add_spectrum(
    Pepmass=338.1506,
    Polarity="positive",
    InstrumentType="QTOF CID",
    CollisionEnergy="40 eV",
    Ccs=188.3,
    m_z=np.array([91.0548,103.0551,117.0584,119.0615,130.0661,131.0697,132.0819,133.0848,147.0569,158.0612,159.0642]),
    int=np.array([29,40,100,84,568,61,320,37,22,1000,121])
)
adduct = [M+H]+
neutral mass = 337.1426
precursor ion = C19H20N3O3+
formula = C19H19N3O3
rdbe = 12
smiles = COCC(=O)Nc1ccc(NC(=O)c2cccc3c2ccn3C)cc1
